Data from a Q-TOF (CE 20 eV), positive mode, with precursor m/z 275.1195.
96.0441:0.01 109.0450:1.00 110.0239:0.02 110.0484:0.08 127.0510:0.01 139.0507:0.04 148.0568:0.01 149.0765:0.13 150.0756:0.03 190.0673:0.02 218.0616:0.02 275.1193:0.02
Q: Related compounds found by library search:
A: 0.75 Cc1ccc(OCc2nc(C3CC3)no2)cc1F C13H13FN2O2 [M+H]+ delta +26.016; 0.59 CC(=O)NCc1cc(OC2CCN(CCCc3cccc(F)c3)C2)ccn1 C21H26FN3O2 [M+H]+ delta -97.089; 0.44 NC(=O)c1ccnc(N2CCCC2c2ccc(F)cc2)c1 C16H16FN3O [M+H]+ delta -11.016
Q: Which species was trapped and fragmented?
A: [M+H]+
Q: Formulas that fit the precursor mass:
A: C16H19O2P (-0.2 ppm), C6H17F2N6O2P (+1.3 ppm), C15H15FN2O2 (+1.7 ppm), C18H14N2O (+5.9 ppm), C10H21F2O4P (-8.5 ppm); 25 CHNOPSFCl formulas within 10 ppm
Q: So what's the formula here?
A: C15H15FN2O2
Q: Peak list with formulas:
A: 149.0765 C10H10F+; 139.0507 C6H7N2O2+; 109.0450 C7H6F+
Q: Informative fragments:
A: 109.0450 = fluorobenzyl
Q: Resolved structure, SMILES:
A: Cc1cc(C(=O)N(Cc2ccccc2F)C2CC2)no1
Q: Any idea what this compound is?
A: N-cyclopropyl-N-[(2-fluorophenyl)methyl]-5-methyl-1,2-oxazole-3-carboxamide
